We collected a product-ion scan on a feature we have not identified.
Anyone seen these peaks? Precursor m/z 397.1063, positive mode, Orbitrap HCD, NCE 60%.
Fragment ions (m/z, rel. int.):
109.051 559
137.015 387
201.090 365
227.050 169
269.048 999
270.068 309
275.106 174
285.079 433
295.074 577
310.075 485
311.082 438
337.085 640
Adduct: [M+H]+
Neutral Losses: C2H4O2 (acetic acid) to 337.085
Formula: C20H17ClN4O3
Smiles: COc1ccc2c(c1)C(c1ccc(Cl)cc1)=NC(CC(=O)O)c1nnc(C)n1-2
Name: I-BET762 carboxylic acid
